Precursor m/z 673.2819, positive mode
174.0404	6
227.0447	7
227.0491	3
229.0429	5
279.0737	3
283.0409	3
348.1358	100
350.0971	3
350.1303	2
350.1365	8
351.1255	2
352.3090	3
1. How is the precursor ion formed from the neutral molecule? [2M+Na]+
2. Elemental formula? C15H23N3O3S
3. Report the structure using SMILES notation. C(=O)(NCc1ccccc1C)NC1CCN(S(C)(=O)=O)CC1
4. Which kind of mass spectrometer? Bruker timsTOF Pro 2
5. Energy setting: 60 eV
6. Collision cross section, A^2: 249.1
